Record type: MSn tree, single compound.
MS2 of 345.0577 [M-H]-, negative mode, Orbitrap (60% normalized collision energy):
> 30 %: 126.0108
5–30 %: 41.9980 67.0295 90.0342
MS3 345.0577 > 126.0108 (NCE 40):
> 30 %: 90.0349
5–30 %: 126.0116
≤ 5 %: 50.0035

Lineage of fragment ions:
C16H14ClN4OS- -(C10H9N3OS)-> C6H5ClN-
{"formula": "C16H15ClN4OS", "smiles": "O=C(NCC(c1ccsc1)n1cccn1)Nc1ccccc1Cl"}
